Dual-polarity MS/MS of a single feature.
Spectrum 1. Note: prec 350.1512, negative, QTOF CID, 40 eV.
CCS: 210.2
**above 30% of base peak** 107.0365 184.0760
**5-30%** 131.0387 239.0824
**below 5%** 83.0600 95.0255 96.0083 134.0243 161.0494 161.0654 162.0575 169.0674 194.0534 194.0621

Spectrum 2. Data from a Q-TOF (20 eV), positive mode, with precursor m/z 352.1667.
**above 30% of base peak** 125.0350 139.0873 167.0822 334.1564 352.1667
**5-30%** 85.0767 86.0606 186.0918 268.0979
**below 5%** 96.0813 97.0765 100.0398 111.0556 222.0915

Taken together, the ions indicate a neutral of 351.1585 from 350.1512 as [M-H]-; 351.1594 from 352.1667 as [M+H]+.
What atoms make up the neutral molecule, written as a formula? C20H21N3O3. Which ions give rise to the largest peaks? from the [M+H]+ precursor, 334.1564 C20H20N3O2+, 167.0822 C8H11N2O2+, 139.0873 C7H11N2O+, 125.0350 C5H5N2O2+, 85.0767 C4H9N2+. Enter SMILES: CCCc1noc(CCC(=O)Nc2ccc(Oc3ccccc3)cc2)n1.
